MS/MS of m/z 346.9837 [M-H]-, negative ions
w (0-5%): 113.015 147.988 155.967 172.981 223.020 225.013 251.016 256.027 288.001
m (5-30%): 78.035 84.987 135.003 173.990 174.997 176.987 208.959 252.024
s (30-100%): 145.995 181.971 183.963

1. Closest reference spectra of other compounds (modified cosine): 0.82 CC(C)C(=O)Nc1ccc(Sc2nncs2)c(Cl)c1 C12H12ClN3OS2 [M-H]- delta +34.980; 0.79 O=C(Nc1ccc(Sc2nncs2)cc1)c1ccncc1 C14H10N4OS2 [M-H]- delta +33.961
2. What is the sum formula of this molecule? C14H9ClN4OS2
3. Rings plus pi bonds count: 12
4. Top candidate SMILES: c1cc(C(=O)Nc2ccc(Sc3nncs3)c(Cl)c2)ccn1
5. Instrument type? Bruker timsTOF Pro 2
6. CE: 60 eV
7. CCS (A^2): 177.5
